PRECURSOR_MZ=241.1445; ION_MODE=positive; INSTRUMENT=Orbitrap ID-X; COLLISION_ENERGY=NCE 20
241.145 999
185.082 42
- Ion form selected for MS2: [M+H]+
- What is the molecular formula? C14H16N4
- Interpreted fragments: 185.082 C10H9N4+
- Anyone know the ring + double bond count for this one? 9
- How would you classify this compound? Organoheterocyclic compounds > Quinolines and derivatives > Imidazoquinolines
- What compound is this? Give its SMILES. CC(C)Cn1cnc2c(N)nc3ccccc3c21
- Molecule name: Imiquimod
